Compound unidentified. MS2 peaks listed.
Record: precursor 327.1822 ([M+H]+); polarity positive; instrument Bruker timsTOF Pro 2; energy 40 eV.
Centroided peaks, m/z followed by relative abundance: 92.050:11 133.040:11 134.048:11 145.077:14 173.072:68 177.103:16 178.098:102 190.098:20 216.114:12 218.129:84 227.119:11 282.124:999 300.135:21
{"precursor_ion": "C18H23N4O2+", "neutral_losses": "C2H7N (dimethylamine or ethylamine) to 282.124", "formula": "C18H22N4O2", "rdbe": "10", "groups": "amide; aniline nitrogen; pyridine; pyrrolidine", "smiles": "CCNC(=O)c1ccc(N2CCC(OCc3ccncc3)C2)nc1"}
